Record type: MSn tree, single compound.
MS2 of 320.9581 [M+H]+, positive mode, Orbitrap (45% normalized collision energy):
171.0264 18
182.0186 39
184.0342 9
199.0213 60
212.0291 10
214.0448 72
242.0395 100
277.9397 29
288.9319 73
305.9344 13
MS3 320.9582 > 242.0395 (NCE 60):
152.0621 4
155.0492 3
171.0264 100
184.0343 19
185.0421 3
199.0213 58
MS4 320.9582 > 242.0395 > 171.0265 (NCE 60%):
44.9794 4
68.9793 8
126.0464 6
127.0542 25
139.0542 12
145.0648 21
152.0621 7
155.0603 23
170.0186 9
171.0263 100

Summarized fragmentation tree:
C14H10BrO2S+ -(Br)-> C14H10O2S+
From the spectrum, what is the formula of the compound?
C14H9BrO2S
Give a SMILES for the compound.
COc1cc2ccccc2c(=O)c2cc(Br)sc12
